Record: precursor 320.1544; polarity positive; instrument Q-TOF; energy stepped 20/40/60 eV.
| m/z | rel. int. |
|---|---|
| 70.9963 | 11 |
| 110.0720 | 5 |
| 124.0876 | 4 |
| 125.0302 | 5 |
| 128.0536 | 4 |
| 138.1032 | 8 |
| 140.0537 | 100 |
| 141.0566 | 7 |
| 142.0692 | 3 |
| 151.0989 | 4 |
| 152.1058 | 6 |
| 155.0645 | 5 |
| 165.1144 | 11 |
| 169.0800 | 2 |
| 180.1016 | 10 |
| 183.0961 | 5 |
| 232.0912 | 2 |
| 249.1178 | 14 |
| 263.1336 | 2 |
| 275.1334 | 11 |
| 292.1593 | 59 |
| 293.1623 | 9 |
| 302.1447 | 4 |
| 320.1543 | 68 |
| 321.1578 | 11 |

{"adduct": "[M+H]+", "formula": "C15H21N5OS", "groups": "lactam, tertiary amine, piperazine, pyrazole, thiazole", "smiles": "CCCc1nc(CN2CCN(c3cnn(C)c3)C(=O)C2)cs1"}
